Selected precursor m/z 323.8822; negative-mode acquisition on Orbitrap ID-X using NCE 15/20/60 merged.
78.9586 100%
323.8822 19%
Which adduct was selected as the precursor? [M-H]-. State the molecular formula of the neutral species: C8H6BrClNO4P. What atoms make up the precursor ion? C8H5BrClNO4P-. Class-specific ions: 78.9586 = metaphosphate. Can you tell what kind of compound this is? Organic phosphoric acids and derivatives / Phosphate esters. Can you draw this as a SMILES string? O=P(O)(O)Oc1c[nH]c2ccc(Br)c(Cl)c12.
